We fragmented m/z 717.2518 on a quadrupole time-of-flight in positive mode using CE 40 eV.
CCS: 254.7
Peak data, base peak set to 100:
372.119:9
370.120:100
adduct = [2M+Na]+
formula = C17H21N3O3S
precursor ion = C34H42N6NaO6S2+
